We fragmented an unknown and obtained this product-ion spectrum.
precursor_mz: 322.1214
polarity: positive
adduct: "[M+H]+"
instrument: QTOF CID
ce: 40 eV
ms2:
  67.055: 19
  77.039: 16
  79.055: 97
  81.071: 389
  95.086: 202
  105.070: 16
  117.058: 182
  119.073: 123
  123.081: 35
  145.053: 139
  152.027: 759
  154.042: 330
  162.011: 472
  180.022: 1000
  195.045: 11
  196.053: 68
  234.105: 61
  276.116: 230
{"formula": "C17H20ClNO3", "smiles": "c12ccc(Cl)cc1CCN2C(=O)CC1CCC(C(=O)O)CC1", "name": "4-[2-(5-chloro-2,3-dihydro-1H-indol-1-yl)-2-oxoethyl]cyclohexane-1-carboxylic acid"}
